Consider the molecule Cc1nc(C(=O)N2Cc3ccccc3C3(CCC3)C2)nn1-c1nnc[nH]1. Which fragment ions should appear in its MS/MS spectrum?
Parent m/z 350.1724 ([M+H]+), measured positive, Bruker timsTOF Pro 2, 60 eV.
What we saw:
108.031 28
115.055 55
127.054 30
128.062 83
129.070 97
136.026 60
144.081 33
177.052 100
CCS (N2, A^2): 183.9
